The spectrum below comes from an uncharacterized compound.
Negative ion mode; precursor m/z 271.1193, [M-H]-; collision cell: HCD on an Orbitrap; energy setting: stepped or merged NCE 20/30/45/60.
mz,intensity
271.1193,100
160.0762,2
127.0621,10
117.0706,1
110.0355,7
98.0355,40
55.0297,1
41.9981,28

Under [M-H]-, neutral M equals 271.1193 + 1.0073 = 272.1266 Da.
Exam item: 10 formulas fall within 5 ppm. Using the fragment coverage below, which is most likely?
C9H16F4N4O +2.0 ppm, 91%
C14H16N4O2 -2.8 ppm, 100%
C6H18ClFN8O -3.8 ppm, 36%
Formula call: C14H16N4O2 | -2.8 ppm | RDBE 9
Major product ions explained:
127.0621 C4H7N4O-, loss of C10H8O
110.0355 C4H4N3O-, loss of C10H11NO
98.0355 C3H4N3O-, loss of C11H11NO
41.9981 CNO-, loss of C13H15N3O; cyanate
Result: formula C14H16N4O2, SMILES c1ccccc1C1CC1C(=O)NCCc1n[nH]c(=O)[nH]1
